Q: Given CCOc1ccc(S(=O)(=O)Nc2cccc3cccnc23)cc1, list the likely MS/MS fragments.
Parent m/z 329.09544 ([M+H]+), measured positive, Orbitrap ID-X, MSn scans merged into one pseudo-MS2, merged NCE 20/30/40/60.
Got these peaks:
strong (>30%): 117.05722 144.06808
medium (5-30%): 89.03848 90.04632 143.06030 329.09518
weak (<5%): 116.04940 185.02664
